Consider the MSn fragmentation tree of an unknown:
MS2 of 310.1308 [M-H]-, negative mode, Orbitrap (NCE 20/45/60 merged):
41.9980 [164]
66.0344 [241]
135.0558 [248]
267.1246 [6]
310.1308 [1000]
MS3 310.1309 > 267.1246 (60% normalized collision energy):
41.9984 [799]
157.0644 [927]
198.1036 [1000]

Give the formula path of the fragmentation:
C16H16N5O2- -(CHNO)-> C15H15N4O-
formula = C16H17N5O2
smiles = O=C(Nc1cnc(CC2CC2)nc1)c1cc(=O)[nH]c(C2CC2)n1
